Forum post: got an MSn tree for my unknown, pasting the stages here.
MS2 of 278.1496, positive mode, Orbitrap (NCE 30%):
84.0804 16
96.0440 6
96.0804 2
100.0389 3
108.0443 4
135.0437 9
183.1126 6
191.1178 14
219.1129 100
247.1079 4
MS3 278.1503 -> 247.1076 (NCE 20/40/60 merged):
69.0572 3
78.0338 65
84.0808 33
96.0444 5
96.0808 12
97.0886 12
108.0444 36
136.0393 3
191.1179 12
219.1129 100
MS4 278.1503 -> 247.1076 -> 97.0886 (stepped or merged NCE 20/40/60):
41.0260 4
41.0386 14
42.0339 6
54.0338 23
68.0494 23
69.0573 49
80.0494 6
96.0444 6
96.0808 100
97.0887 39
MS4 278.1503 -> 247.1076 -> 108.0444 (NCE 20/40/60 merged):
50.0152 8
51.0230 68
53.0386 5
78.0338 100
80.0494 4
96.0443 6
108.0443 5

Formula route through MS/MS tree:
C14H20N3O3+ -(CH5N)-> C13H15N2O3+ -(C7H4NO3)-> C6H11N+
C14H20N3O3+ -(CH5N)-> C13H15N2O3+ -(C7H9NO2)-> C6H6NO+
1. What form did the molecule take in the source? [M+H]+
2. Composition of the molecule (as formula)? C14H19N3O3
3. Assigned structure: CNC(=O)C1CCCCN1C(=O)COc1cccnc1
